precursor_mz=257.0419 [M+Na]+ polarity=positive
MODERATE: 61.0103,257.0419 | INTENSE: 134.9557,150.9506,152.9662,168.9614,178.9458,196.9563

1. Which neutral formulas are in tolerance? C10H12F2O2S (+0.3 ppm), C12H10O5 (-0.6 ppm), C5H13ClF2N4S (+4.0 ppm), C13H14S2 (-4.3 ppm), C7H10F4O4 (+4.9 ppm); 9 CHNOPSFCl formulas within 5 ppm
2. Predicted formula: C12H10O5
3. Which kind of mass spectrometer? Orbitrap ID-X
4. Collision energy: NCE 30%
